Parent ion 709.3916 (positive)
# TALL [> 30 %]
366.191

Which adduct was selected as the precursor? [2M+Na]+. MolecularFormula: C18H25N5O2. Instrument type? Bruker timsTOF Pro 2. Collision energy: 40 eV. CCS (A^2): 273.5.
